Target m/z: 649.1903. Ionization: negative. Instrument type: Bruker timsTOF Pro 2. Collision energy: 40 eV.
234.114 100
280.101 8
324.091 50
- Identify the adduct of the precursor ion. [2M-H]-
- Deduce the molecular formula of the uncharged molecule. C15H19NO5S
- Deduce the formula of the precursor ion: C30H37N2O10S2-
- Determine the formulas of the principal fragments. 324.091 C15H18NO5S-, 280.101 C14H18NO3S-, 234.114 C13H16NO3-
- Structure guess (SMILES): CCOc1cc(C(=O)NC2(C(=O)O)CCSC2)ccc1OC
- What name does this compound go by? 3-(3-ethoxy-4-methoxybenzamido)thiolane-3-carboxylic acid
